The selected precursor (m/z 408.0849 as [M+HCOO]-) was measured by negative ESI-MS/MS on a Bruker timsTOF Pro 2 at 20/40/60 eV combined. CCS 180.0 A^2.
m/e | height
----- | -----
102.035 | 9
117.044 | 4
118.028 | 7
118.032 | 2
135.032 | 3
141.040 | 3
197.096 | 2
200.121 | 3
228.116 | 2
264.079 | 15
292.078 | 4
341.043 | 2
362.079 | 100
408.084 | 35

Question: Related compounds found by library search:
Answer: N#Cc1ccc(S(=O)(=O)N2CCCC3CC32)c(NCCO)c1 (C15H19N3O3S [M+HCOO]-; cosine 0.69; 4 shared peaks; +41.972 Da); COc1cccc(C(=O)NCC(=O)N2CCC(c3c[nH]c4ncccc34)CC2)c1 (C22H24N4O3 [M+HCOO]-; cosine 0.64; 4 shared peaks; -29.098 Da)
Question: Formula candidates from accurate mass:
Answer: C14H16F3N3O3S (+0.7 ppm), C17H10FN7O2 (-3.6 ppm), C16H17N3O5S (-6.0 ppm), C10H12F3N9OS (+8.1 ppm); 114 CHNOPSFCl formulas within 10 ppm
Question: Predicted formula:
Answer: C14H16F3N3O3S
Question: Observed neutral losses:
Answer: CH2O2 (formic acid from the adduct) to 362.079
Question: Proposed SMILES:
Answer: N#Cc1ccccc1S(=O)(=O)N1CCN(CC(O)C(F)(F)F)CC1
